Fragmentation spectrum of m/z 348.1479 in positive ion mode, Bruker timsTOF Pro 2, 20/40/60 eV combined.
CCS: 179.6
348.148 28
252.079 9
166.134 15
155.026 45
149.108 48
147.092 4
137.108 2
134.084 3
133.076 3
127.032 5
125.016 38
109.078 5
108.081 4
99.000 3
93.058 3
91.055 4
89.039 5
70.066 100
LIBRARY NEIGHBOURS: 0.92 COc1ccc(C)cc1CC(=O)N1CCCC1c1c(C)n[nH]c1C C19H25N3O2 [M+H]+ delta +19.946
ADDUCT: [M+H]+
CANDIDATE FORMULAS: C18H22ClN3O2 (+1.6 ppm), C13H22FN5O3S (-6.1 ppm), C13H28ClFNO4P (-6.4 ppm); 64 CHNOPSFCl formulas within 10 ppm
FORMULA: C18H22ClN3O2
FRAGMENTS: 155.026 C8H8ClO+, 149.108 C9H13N2+, 70.066 C4H8N+
RDBE: 9
SMILES: COc1cccc(Cl)c1CC(=O)N1CCCC1c1cn(C)nc1C
